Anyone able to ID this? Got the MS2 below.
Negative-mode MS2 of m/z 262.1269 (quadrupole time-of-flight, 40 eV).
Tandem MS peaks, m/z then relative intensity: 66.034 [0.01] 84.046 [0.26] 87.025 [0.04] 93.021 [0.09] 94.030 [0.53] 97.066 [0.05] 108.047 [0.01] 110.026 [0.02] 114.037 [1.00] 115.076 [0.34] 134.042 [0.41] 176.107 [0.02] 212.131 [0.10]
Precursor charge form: [M-H]-. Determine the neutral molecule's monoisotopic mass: 263.1333. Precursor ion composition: C12H18F2NO3-. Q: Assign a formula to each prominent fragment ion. 134.042 C5H6F2NO-, 114.037 C5H5FNO-, 94.030 C5H4NO-. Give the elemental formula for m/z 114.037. C5H5FNO-. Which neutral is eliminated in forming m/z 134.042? C7H12O2. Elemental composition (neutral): C12H19F2NO3. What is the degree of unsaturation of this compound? 3. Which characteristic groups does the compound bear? carboxylic acid; amide. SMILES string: CC(C)CC(CNC(=O)C1(C)CC1(F)F)C(=O)O.
